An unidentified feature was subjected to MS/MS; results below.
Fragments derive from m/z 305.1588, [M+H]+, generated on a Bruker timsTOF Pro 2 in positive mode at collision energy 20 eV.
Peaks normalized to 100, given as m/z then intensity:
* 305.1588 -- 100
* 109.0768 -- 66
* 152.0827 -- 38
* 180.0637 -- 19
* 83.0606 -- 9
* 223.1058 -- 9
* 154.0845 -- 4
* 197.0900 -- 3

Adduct [M+H]+ -> M = 305.1588 - 1.0073 = 304.1515 Da
Formula: C13H19F3N4O, +1.4 ppm, RDBE 5 (one of 23 candidates at 10 ppm).
Can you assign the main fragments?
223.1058 C9H14F3N2O+, loss of C4H6N2
180.0637 C7H9F3NO+, loss of C6H11N3
154.0845 C6H11F3N+, loss of C7H9N3O
152.0827 C7H10N3O+, loss of C6H10F3N
83.0606 C4H7N2+, loss of C9H13F3N2O
Bond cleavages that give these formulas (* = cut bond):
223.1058 *C(C)NC(=O)N1CCC(C(F)(F)F)CC1
180.0637 *C(=O)N1CCC(C(F)(F)F)CC1
154.0845 *N1CCC(C(F)(F)F)CC1
152.0827 *C(=O)NC(C)c1cnn(C)c1
These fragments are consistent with N-[1-(1-methyl-1H-pyrazol-4-yl)ethyl]-4-(trifluoromethyl)piperidine-1-carboxamide, C13H19F3N4O (CC(NC(=O)N1CCC(C(F)(F)F)CC1)c1cnn(C)c1).
